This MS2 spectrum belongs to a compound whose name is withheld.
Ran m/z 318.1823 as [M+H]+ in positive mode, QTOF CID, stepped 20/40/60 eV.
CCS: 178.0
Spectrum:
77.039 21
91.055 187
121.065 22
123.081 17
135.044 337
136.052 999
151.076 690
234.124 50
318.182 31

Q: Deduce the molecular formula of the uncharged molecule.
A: C17H23N3O3
Q: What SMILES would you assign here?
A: COc1cccc(Cn2nccc2NC(=O)CC(C)C)c1OC
